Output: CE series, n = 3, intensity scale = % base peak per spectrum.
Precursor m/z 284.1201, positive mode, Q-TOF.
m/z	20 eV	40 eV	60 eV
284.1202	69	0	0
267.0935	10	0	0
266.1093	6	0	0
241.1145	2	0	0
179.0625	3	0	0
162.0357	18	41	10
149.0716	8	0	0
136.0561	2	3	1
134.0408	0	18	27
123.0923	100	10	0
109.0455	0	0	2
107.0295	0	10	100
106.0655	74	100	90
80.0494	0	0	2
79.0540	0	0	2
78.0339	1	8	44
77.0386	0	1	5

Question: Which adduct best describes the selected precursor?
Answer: [M+H]+
Question: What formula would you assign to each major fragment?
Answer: 267.0935 C16H12FN2O+, 162.0357 C9H5FNO+, 134.0408 C8H5FN+, 106.0655 C7H8N+, 78.0339 C5H4N+
Question: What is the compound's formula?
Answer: C16H14FN3O
Question: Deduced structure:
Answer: CC(NC(=O)c1cc2c(F)cccc2[nH]1)c1ccccn1
